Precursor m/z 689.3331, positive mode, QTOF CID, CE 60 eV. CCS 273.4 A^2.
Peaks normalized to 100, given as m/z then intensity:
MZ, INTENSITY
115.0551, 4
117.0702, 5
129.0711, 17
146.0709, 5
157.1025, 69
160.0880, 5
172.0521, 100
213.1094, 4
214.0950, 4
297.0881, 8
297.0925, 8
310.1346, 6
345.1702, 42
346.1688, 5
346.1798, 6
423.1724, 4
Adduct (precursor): [2M+H]+
Proposed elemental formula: C21H20N4O
Report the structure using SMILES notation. C1(CNC(=O)c2cccc(-n3cncn3)c2)CC12CCc1ccccc12
Assigned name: N-({2',3'-dihydrospiro[cyclopropane-1,1'-inden]-3-yl}methyl)-3-(1H-1,2,4-triazol-1-yl)benzamide
